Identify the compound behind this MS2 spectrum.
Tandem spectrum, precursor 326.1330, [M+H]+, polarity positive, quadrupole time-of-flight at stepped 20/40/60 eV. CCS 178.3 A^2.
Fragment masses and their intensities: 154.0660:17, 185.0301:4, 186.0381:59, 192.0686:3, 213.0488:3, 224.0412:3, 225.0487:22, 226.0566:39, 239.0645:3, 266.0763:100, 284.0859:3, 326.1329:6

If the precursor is [M+H]+, then M = 326.1330 - 1.0073 = 325.1257 Da.
Mass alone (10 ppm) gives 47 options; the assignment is C18H19N3OS, error +2.6 ppm, RDBE 11.
Breaking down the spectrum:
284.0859 C15H14N3OS+, loss of propene (C3H6)
266.0763 C15H12N3S+, loss of C3H8O
226.0566 C13H10N2S+, loss of C5H10NO
225.0487 C13H9N2S+, loss of C5H11NO
154.0660 C11H8N+, loss of C7H12N2OS
Each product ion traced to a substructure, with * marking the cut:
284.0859 *OCc1nc(-c2cn(CCC#N)c3ccccc23)cs1
266.0763 *Cc1nc(-c2cn(CCC#N)c3ccccc23)cs1
Our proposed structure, CC(C)OCc1nc(-c2cn(CCC#N)c3ccccc23)cs1, matches the formula C18H19N3OS.
